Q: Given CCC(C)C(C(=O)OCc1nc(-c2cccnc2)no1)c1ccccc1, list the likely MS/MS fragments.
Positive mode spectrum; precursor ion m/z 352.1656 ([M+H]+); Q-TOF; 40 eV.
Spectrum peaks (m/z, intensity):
91.055[32] <C7H7+>; 105.046[46];
105.071[22] <C8H9+>; 121.040[8];
161.059[61] <C10H9O2+>; 176.046[100] <C8H6N3O2+>;
178.062[17] <C8H8N3O2+>; 352.166[17] <C20H22N3O3+>
